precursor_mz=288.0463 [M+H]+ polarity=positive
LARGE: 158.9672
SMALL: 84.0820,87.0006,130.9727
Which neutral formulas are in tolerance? C13H9F4NS (-0.6 ppm), C12H14ClNO3S (+2.5 ppm), C8H13ClF2N3O2P (-4.1 ppm), C8H14ClNO8 (-6.2 ppm), C13H4F3N5 (-10.0 ppm); 47 CHNOPSFCl formulas within 10 ppm. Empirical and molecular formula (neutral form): C12H14ClNO3S. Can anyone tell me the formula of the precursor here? C12H15ClNO3S+. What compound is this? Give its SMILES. Cc1csc(C(=O)N2CCCCC2C(=O)O)c1Cl. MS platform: Bruker timsTOF Pro 2. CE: 40 eV. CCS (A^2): 157.6.
